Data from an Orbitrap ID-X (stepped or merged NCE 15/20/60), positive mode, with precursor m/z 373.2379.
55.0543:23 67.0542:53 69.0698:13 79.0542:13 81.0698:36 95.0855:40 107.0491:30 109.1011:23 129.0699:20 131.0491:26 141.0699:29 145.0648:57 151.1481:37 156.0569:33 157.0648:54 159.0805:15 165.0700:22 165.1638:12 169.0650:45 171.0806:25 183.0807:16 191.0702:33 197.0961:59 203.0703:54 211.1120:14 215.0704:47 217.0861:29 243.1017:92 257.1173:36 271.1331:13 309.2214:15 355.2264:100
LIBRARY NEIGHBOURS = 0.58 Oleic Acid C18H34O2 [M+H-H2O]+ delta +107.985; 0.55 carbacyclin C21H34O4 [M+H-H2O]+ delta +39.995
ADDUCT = [M+H-H2O]+
NEUTRAL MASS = 390.2406
CANDIDATE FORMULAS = C23H34O5 (+1.4 ppm), C17H27FN10 (+2.0 ppm), C17H35N4O4P (+4.1 ppm); 20 CHNOPSFCl formulas within 5 ppm
FORMULA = C23H34O5
NEUTRAL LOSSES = H2O (water) to 355.2264
CLASS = Benzene and substituted derivatives / Phenoxyacetic acid derivatives
SMILES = C(O)(CCCCC)CCC1C(O)CC2Cc3c(cccc3OCC(=O)O)CC21
NAME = Treprostinil
